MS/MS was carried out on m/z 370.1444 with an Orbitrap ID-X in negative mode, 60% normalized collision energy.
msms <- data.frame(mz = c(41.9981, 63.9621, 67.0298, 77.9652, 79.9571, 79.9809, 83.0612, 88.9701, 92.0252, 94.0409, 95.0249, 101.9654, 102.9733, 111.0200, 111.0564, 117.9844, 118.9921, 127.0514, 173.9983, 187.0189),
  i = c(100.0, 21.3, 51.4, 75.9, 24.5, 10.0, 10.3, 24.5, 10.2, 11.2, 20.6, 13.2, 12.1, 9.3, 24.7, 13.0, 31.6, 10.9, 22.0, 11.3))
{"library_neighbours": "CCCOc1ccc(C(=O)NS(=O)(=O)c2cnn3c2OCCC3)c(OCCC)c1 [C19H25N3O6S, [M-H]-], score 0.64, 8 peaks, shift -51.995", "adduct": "[M-H]-", "candidate_formulas": "C16H25N3O5S (+0.5 ppm), C17H21N7OS (-3.1 ppm), C15H30ClNO5S (-4.4 ppm); 40 CHNOPSFCl formulas within 5 ppm", "formula": "C16H25N3O5S", "fragments": "173.9983 C4H4N3O3S-; 118.9921 C2H3N2O2S-; 111.0564 C5H7N2O-; 79.9571 O3S-; 77.9652 NO2S-; 67.0298 C3H3N2-; 63.9621 O2S-; 41.9981 CNO-", "smiles": "C(=O)(CC1CCOC(C(C)C)C1)NS(=O)(=O)c1cnn2c1OCCC2"}
